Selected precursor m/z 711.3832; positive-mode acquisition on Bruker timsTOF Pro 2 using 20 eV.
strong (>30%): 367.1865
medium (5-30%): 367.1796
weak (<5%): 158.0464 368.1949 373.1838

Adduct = [2M+Na]+
Neutral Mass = 344.1961
Precursor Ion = C34H48N12NaO4+
Formula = C17H24N6O2
Smiles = CCN1C(=O)CCC(C(=O)N(C)c2ccn(C)n2)C1c1nccn1C
